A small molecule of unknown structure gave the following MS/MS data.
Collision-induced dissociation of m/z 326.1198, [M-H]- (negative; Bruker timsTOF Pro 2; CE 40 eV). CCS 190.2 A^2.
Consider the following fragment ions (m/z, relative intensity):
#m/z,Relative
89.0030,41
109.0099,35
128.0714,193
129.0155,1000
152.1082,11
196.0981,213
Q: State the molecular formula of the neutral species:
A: C16H19F2NO4
Q: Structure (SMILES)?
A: O=C(O)C1CCN(C(=O)CCCOc2ccc(F)cc2F)CC1
